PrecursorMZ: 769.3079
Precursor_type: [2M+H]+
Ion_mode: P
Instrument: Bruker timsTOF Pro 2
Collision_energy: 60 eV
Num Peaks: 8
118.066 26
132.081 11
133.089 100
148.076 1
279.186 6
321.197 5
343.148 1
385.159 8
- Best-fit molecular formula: C21H24N2O3S
- Which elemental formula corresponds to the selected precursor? C42H49N4O6S2+
- Resolved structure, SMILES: CC(=O)N1CCc2ccc(S(=O)(=O)N3c4ccccc4CC3C)cc2CC1
